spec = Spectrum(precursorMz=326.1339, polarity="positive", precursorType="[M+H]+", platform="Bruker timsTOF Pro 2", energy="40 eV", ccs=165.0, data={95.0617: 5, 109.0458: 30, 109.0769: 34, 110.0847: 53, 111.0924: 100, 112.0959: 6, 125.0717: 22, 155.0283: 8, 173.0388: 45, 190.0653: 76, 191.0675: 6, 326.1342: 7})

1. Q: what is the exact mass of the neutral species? 325.1260
2. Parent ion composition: C15H21FN3O2S+
3. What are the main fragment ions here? 111.0924 C6H11N2+; 110.0847 C6H10N2+; 109.0458 C7H6F+
4. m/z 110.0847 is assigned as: C6H10N2+
5. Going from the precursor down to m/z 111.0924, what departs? C9H10FNO2S
6. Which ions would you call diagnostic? 109.0458 = fluorobenzyl
7. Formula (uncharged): C15H20FN3O2S
8. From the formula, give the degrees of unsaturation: 7
9. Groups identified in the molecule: sulfonamide, benzene ring, pyrazole, aryl fluoride
10. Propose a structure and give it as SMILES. Cc1nn(C)c(C)c1S(=O)(=O)NC(C)Cc1ccccc1F
